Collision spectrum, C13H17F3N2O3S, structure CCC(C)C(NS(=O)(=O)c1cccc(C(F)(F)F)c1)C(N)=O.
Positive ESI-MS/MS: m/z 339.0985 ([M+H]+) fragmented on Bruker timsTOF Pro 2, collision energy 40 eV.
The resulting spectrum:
145.0266 [999]
208.9892 [776]
173.0326 [305]
84.0818 [108]
238.0141 [105]
173.0366 [85]
69.0703 [68]
210.9818 [50]
226.0146 [28]
175.0419 [24]
209.9860 [21]
Ion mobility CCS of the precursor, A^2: 171.8
